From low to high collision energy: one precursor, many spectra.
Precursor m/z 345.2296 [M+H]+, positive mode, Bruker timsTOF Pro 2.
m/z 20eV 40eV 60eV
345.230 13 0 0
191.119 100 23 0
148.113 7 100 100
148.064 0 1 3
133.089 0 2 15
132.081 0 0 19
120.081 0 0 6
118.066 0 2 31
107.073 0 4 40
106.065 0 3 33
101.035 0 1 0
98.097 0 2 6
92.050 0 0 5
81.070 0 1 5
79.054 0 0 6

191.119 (C11H15N2O+) dominates at low energy and 148.113 (C10H14N+) at high energy.
1. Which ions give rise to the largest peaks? 191.119 C11H15N2O+; 148.113 C10H14N+; 133.089 C9H11N+; 132.081 C9H10N+; 118.066 C8H8N+; 107.073 C7H9N+; 106.065 C7H8N+
2. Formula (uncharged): C19H28N4O2
3. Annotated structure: Cc1cccnc1C(NC(=O)N1CC(=O)NC2CCCCC21)C(C)C
